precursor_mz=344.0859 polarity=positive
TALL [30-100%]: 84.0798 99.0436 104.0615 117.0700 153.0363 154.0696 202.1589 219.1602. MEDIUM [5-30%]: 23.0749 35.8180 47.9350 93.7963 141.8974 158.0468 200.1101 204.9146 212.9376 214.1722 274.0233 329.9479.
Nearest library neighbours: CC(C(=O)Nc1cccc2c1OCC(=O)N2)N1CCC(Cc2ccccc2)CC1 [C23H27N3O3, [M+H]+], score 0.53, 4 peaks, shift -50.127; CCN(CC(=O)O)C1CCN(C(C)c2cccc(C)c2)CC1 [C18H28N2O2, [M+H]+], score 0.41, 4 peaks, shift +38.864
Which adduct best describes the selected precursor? [M+H]+
Q: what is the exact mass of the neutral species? 343.0783
Predicted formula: C15H22BrNO3
MS2 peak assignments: 202.1589 C14H20N+; 104.0615 C8H8+; 84.0798 C5H10N+
Identified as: N-{1-[4-bromo-2-(3-hydroxypropoxy)phenyl]ethyl}-2-methylpropanamide
Proposed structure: CC(C)C(=O)NC(C)c1ccc(Br)cc1OCCCO
MS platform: Bruker timsTOF Pro 2
Collision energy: 40 eV
CCS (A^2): 253.3
